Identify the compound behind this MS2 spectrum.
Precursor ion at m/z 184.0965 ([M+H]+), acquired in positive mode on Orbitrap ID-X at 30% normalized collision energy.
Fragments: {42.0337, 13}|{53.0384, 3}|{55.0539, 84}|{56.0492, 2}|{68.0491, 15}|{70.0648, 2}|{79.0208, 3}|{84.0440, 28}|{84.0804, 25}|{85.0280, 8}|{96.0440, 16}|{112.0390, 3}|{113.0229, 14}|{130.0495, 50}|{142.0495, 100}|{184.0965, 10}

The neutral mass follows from [M+H]+ as 184.0965 - 1.0073 = 183.0892 Da.
Candidates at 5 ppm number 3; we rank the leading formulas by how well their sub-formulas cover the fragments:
C9H13NO3 -1.7 ppm, 99%
C7H15F2NS -0.6 ppm, 80%
C4H14ClN5O +2.9 ppm, 0%
C9H13NO3 explains m/z 84.0440 as C4H6NO+, a fragment for which C7H15F2NS has no subformula.
Most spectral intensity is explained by C9H13NO3; it sits at -1.7 ppm with RDBE 4.
Major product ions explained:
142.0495 C6H8NO3+, loss of C3H6
130.0495 C5H8NO3+, loss of C4H6
113.0229 C5H5O3+, loss of C4H9N
96.0440 C5H6NO+, loss of C4H8O2
84.0804 C5H10N+, loss of C4H4O3
84.0440 C4H6NO+, loss of C5H8O2
68.0491 C4H6N+, loss of C5H8O3
55.0539 C4H7+, loss of C5H7NO3
42.0337 C2H4N+, loss of C7H10O3
Answer: C9H13NO3, O=C(O)C1CC(=O)N(CC2CC2)C1
Configuration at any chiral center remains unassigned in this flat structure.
